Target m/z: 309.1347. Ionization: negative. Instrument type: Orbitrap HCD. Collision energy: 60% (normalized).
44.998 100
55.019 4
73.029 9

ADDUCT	[M+HCOO]-
FORMULA	C15H20O4
